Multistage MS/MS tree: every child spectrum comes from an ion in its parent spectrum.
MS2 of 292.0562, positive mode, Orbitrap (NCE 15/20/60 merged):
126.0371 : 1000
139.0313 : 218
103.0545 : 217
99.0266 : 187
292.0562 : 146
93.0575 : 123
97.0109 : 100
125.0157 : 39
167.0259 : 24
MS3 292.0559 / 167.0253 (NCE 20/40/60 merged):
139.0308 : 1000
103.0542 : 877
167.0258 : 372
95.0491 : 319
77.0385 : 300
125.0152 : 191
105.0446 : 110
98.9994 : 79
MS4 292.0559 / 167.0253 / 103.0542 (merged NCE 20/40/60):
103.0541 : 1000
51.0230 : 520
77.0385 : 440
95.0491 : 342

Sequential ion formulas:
C15H15ClNOS+, minus C6H7NS gives C9H8ClO+, minus CHClO gives C8H7+
Q: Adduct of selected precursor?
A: [M+H-H2O]+
Q: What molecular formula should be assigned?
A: C15H16ClNO2S
Q: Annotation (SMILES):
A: O=C(CCc1cccc(Cl)c1)NCC(O)c1cccs1
